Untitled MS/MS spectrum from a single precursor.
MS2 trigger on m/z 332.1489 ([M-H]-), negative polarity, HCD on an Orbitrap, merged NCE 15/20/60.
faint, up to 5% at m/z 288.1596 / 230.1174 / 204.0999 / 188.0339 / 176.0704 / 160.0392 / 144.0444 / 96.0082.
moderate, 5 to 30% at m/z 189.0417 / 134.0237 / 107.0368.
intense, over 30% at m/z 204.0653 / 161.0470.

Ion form [M-H]-; neutral M computed as 332.1489 + 1.0073 = 333.1562.
Mass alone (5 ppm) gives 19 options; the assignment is C18H23NO5, error -4.3 ppm, RDBE 8.
Proposed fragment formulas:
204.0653 C11H10NO3-, loss of C7H12O2
189.0417 C10H7NO3-, loss of C8H15O2
188.0339 C10H6NO3-, loss of C8H16O2
160.0392 C9H6NO2-, loss of C9H16O3
134.0237 C7H4NO2-, loss of C11H18O3
107.0368 C6H5NO-, loss of C12H17O4
Q: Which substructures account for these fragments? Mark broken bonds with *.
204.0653 *C(=O)CC(*)C(=O)Nc1ccc(OC)cc1
160.0392 *C(*)C(=O)Nc1ccc(OC)cc1
134.0237 *Oc1ccc(NC(*)=O)cc1
107.0368 *Nc1ccc(O*)cc1
Name: N-(4-methoxyphenyl)-7,7-dimethyl-2-oxo-1,8-dioxaspiro[4.5]decane-4-carboxamide; Formula: C18H23NO5; SMILES: COc1ccc(NC(=O)C2CC(=O)OC23CCOC(C)(C)C3)cc1
